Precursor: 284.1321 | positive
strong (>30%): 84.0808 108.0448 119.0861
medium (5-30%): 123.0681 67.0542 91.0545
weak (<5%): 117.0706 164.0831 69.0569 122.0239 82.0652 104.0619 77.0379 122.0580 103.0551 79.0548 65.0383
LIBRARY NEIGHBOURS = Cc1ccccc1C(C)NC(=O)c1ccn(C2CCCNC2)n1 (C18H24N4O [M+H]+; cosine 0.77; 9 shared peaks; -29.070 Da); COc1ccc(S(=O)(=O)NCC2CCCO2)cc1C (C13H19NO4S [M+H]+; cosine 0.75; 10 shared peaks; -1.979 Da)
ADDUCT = [M+H]+
FORMULA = C14H21NO3S
SMILES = Cc1cc(C)c(S(=O)(=O)NCC2CCCO2)c(C)c1
INSTRUMENT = Bruker timsTOF Pro 2
COLLISION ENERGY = 40 eV
CCS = 165.7
